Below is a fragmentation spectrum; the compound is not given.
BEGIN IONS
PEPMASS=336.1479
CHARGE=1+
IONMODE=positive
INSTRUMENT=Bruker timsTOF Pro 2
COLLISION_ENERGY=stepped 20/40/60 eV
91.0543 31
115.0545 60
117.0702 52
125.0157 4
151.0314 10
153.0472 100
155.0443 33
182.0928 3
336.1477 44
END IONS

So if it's [M+H]+, the molecule itself is 336.1479 - 1.0073 = 335.1406 Da.
Formula: C17H22ClN3O2, +1.7 ppm, RDBE 8 (one of 49 candidates at 10 ppm).
Candidate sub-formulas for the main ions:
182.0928 C8H12N3O2+, loss of C9H11Cl
153.0472 C9H10Cl+, loss of C8H13N3O2
151.0314 C9H8Cl+, loss of C8H15N3O2
125.0157 C7H6Cl+, loss of C10H17N3O2; chlorobenzyl
117.0702 C9H9+, loss of C8H14ClN3O2
115.0545 C9H7+, loss of C8H16ClN3O2
91.0543 C7H7+, loss of C10H16ClN3O2; benzyl/tropylium
Substructures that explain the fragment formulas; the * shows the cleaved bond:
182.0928 *N1CC(C)OC(c2nnc(C)o2)C1
153.0472 *Cc1c(Cl)cccc1CC
151.0314 *Cc1c(Cl)cccc1CC
117.0702 *Cc1c(*)cccc1CC
Assigned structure CCc1cccc(Cl)c1CN1CC(C)OC(c2nnc(C)o2)C1; molecular formula C17H22ClN3O2.
